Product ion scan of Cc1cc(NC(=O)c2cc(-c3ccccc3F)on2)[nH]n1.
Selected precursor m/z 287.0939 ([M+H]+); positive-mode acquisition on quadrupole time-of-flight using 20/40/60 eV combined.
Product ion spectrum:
mz | 95.0296 | 107.0301 | 123.0244 | 124.0509 | 134.0404 | 190.0303 | 269.0838 | 287.0942
RelativeIntensity | 0.11 | 0.18 | 0.43 | 1.00 | 0.38 | 0.15 | 0.66 | 0.56
assignment | C6H4F+ | - | - | C5H6N3O+ | C8H5FN+ | C10H5FNO2+ | C14H10FN4O+ | C14H12FN4O2+
Collision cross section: 167.8
